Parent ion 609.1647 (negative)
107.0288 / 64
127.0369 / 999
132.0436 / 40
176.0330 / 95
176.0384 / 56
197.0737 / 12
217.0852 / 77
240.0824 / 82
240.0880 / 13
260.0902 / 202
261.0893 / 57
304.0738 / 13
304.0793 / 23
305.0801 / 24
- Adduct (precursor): [2M-H]-
- Which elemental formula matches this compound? C16H13F2NO3
- Formula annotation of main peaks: 127.0369 C7H5F2-; 107.0288 C7H4F-
- Identify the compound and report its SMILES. O=C(Cc1ccc(F)c(F)c1)NCc1cccc(C(=O)O)c1
- Instrument: Bruker timsTOF Pro 2
- Which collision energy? 60 eV
- CCS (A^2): 237.4
